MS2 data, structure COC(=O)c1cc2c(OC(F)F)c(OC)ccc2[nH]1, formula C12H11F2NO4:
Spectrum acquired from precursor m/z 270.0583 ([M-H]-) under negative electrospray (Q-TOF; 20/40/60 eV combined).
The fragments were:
88.0191 : 21
89.0271 : 32
117.0220 : 67
118.0298 : 73
145.0170 : 95
146.0253 : 80
147.0328 : 85
148.0402 : 47
176.0356 : 64
204.0307 : 588
205.0384 : 513
255.0351 : 999
270.0594 : 202
CCS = 155.2
